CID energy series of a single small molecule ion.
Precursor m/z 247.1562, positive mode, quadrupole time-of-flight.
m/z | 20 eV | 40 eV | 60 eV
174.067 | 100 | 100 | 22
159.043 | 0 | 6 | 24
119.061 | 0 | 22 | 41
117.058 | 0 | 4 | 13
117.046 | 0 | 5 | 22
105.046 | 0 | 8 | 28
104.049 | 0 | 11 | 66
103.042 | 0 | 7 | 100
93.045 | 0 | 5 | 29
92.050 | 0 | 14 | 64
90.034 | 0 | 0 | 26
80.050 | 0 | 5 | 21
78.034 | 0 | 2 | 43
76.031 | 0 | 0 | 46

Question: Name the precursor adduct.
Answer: [M+H]+
Question: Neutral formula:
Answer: C13H18N4O
Question: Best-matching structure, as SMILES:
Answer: CCC(C)NC(=O)c1cnn(C)c1-n1cccc1
